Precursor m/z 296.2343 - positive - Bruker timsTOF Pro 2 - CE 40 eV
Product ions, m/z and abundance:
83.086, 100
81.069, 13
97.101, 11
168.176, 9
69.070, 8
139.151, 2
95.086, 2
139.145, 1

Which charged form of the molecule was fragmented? [M+H]+
Molecular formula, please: C16H29N3O2
Structural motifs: methoxy, secondary amine
Best-matching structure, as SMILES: COC(C)c1noc(CNC2CCCCC2C(C)(C)C)n1
Structure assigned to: 2-tert-butyl-N-{[3-(1-methoxyethyl)-1,2,4-oxadiazol-5-yl]methyl}cyclohexan-1-amine
